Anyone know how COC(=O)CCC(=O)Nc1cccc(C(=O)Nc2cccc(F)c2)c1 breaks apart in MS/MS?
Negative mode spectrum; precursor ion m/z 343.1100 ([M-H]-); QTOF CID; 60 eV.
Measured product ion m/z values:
INTENSE (over 30%): 92.051 [C6H6N-], 98.025 [C4H4NO2-]. MODERATE (5 to 30%): 90.035 [C6H4N-], 110.041 [C6H5FN-], 116.014 [C7H2NO-], 118.031, 136.021 [C7H3FNO-], 146.061 [C9H8NO-], 186.073 [C12H9FN-], 229.078 [C13H10FN2O-]. FAINT (up to 5%): 70.029 [C3H4NO-], 102.035 [C7H4N-], 116.051 [C8H6N-], 144.043, 166.066 [C12H8N-], 255.057 [C14H8FN2O2-].
